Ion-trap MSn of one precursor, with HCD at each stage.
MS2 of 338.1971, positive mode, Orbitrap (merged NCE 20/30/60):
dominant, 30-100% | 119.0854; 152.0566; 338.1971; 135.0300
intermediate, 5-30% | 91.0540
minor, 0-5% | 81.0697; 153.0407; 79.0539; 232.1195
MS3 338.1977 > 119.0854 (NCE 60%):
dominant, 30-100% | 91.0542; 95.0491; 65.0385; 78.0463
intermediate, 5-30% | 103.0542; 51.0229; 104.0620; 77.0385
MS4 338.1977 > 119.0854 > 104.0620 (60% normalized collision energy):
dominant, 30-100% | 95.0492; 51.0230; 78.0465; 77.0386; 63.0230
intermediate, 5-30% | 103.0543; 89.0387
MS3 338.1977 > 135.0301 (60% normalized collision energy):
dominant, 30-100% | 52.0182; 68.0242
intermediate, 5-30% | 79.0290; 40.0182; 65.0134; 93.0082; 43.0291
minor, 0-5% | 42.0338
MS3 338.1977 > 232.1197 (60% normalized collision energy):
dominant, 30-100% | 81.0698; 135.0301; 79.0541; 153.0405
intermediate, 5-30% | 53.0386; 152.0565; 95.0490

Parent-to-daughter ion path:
C19H24N5O+ -(C10H13N5O)-> C9H11+ -(CH3)-> C8H8+
C19H24N5O+ -(C14H21N)-> C5H3N4O+
C19H24N5O+ -(C8H10)-> C11H14N5O+
Question: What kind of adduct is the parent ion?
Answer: [M+H]+
Question: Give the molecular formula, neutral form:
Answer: C19H23N5O
Question: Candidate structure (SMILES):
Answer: Cc1ccc(C2(CNc3nc4[nH]ncc4c(=O)[nH]3)CCCC2)c(C)c1
Question: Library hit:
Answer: 6-({[1-(2,4-dimethylphenyl)cyclopentyl]methyl}amino)-1H,4H,7H-pyrazolo[3,4-d]pyrimidin-4-one
